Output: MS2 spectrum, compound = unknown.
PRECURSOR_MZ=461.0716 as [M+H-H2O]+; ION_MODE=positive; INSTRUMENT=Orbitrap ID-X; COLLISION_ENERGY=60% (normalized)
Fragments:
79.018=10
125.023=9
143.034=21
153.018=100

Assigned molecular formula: C21H18O13. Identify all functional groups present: carboxylic acid, ester, phenol, alcohol, benzene ring. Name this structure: 3,5-Di-O-galloylshikimic acid. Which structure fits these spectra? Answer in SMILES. O=C(O)C1=CC(OC(=O)c2cc(O)c(O)c(O)c2)C(O)C(OC(=O)c2cc(O)c(O)c(O)c2)C1.
